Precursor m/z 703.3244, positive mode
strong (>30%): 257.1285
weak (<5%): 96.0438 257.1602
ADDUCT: [2M+H]+
FORMULA: C20H21N3O3
SMILES: COC1CC(COc2cccnc2)N(C(=O)Cc2ccc(C#N)cc2)C1
INSTRUMENT: Bruker timsTOF Pro 2
COLLISION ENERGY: 60 eV
CCS: 252.8
